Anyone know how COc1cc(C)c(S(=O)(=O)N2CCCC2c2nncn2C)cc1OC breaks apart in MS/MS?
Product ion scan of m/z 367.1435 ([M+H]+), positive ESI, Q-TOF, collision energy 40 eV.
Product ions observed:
151.076 1.00 [C9H11O2+];
167.071 0.25;
136.053 0.10;
215.038 0.06;
84.057 0.02 [C3H6N3+]
Ion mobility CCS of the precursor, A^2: 184.7
